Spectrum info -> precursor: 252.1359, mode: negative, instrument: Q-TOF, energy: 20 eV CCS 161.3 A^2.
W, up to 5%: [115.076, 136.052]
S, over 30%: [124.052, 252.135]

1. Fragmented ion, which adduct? [M-H]-
2. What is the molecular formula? C12H19N3O3
3. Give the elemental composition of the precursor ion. C12H18N3O3-
4. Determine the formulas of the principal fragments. 124.052 C5H6N3O-
5. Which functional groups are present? carboxylic acid, amide, pyrazole
6. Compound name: 2-ethyl-2-{[(5-methyl-1H-pyrazol-3-yl)formamido]methyl}butanoic acid
7. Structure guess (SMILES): CCC(CC)(CNC(=O)c1cc(C)[nH]n1)C(=O)O
